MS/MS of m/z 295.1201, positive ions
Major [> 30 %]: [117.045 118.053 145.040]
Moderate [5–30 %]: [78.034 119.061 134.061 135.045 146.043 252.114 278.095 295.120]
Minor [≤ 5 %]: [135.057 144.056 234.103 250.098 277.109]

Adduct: [M+H]+
Neutral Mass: 294.1117
Candidate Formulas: C10H20Cl2N6 (+0.6 ppm), C13H23FO2S2 (+1.6 ppm), C9H19F4N2O2P (+2.7 ppm), C16H14N4O2 (+3.9 ppm); 34 CHNOPSFCl formulas within 10 ppm
Formula: C16H14N4O2
Groups: amide; benzene ring; pyridine; imidazole
Smiles: Cc1cc(NC(=O)c2ccc3nccn3c2)ccc1C(N)=O
Instrument: Bruker timsTOF Pro 2
Collision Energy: 40 eV
Ccs: 171.4
